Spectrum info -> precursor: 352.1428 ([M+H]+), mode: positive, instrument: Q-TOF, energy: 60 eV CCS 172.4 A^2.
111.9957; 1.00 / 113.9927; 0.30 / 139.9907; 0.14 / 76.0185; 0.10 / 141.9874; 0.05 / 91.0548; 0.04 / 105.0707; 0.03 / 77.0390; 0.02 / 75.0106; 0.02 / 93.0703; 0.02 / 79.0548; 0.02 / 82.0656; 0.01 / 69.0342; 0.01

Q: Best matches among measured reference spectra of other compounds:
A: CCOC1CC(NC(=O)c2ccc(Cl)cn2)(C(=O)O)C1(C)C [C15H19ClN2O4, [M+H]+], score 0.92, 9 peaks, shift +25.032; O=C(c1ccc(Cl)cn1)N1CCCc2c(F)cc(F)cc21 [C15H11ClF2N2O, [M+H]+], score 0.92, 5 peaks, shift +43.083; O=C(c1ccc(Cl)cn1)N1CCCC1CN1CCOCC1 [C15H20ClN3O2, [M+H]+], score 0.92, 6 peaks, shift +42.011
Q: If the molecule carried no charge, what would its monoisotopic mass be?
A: 351.1350
Q: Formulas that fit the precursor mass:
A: C17H22ClN3O3 (+1.6 ppm), C15H18FN5O4 (+3.5 ppm), C16H27Cl2NO3 (-3.6 ppm), C23H17N3O (-4.7 ppm), C11H22F4N3O3P (+5.8 ppm); 68 CHNOPSFCl formulas within 10 ppm
Q: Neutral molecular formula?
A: C17H22ClN3O3
Q: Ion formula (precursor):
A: C17H23ClN3O3+
Q: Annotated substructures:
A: amide; pyridine; piperidine; aryl chloride
Q: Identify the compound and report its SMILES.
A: NC(=O)C1CCOC1CC1CCN(C(=O)c2ncccc2Cl)CC1
